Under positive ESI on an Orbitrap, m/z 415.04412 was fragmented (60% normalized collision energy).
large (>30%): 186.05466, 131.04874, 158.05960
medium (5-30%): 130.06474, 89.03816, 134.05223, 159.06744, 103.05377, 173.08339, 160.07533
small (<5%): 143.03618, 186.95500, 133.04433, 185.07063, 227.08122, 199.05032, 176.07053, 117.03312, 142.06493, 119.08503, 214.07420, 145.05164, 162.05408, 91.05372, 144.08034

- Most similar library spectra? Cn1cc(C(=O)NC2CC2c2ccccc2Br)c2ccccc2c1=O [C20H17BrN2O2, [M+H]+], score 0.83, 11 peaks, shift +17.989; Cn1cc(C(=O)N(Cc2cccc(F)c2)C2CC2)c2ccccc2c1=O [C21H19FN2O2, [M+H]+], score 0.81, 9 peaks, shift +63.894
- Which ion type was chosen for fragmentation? [M+H]+
- Neutral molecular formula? C20H16BrFN2O2
- Top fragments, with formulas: 186.05466 C11H8NO2+; 160.07533 C10H10NO+; 159.06744 C10H9NO+; 158.05960 C10H8NO+; 134.05223 C9H7F+; 130.06474 C9H8N+; 103.05377 C8H7+; 89.03816 C7H5+
- Which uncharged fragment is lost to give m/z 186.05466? C9H9BrFN
- Enter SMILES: Cn1cc(C(=O)NC2CC2c2ccc(Br)c(F)c2)c2ccccc2c1=O
